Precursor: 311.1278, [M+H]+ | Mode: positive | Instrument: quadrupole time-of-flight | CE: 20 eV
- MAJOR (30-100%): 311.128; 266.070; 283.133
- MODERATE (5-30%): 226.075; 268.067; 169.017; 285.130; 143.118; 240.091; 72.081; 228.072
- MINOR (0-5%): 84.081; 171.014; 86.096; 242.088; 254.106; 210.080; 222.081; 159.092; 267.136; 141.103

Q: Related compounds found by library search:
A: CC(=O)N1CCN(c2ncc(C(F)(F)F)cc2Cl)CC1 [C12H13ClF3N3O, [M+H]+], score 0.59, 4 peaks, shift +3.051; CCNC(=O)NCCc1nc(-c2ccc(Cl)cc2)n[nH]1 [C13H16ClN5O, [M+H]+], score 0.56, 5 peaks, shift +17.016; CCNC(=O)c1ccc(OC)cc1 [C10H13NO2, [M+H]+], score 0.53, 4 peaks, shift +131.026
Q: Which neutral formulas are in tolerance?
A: C11H19F5O4 (+0.6 ppm), C14H19ClN4O2 (+2.8 ppm), C13H24Cl2N2O2 (-3.1 ppm), C12H15FN6O3 (+5.0 ppm), C11H23ClN4O2S (-8.1 ppm); 44 CHNOPSFCl formulas within 10 ppm
Q: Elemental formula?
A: C14H19ClN4O2
Q: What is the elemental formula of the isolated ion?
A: C14H20ClN4O2+
Q: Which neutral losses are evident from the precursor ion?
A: CO (carbon monoxide) to 283.133, C2H7N (dimethylamine or ethylamine) to 266.070
Q: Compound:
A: 4-(4-chloro-3-cyclopropyl-1H-pyrazole-5-carbonyl)-1-ethyl-1,4-diazepan-2-one
Q: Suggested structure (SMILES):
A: CCN1CCCN(C(=O)c2[nH]nc(C3CC3)c2Cl)CC1=O
